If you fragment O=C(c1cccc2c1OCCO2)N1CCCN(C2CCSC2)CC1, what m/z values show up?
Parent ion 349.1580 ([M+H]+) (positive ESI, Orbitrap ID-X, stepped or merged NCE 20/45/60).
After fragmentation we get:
|m/z|RelativeIntensity|
|---|---|
|79.054|2|
|87.026|5|
|107.013|4|
|107.049|5|
|163.039|100|
|220.097|6|
|263.139|3|
|349.158|64|
